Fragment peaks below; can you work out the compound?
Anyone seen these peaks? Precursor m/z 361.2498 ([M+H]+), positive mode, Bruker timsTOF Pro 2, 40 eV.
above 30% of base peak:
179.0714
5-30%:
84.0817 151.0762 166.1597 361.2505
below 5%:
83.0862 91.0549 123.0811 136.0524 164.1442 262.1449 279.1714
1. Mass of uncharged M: 360.2413
2. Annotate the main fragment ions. 179.0714 C10H11O3+; 166.1597 C11H20N+; 151.0762 C9H11O2+
3. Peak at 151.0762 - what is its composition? C9H11O2+
4. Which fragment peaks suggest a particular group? 84.0817 = tetrahydropyridinium (piperidine type)
5. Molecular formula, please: C21H32N2O3
6. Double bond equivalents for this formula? 7
7. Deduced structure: COc1cc(C(=O)NC2CCN(C3CCCCC3)CC2)cc(OC)c1C
8. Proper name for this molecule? N-(1-cyclohexylpiperidin-4-yl)-3,5-dimethoxy-4-methylbenzamide
